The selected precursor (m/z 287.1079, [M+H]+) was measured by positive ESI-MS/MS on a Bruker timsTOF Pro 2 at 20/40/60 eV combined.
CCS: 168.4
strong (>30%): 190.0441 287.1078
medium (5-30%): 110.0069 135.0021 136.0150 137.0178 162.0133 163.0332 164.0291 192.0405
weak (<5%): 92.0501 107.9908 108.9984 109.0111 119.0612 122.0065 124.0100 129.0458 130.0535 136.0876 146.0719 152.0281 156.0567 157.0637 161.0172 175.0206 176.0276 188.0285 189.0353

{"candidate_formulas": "C13H14N6S (+2.0 ppm), C9H19FN2O5S (+2.6 ppm), C10H20FO6P (+8.6 ppm); 40 CHNOPSFCl formulas within 10 ppm", "formula": "C13H14N6S", "fragments": "190.0441 C9H8N3S+, 163.0332 C8H7N2S+, 135.0021 C6H3N2S+", "smiles": "c1cc2c(N3CC(n4nc(C)nc4C)C3)ncnc2s1"}
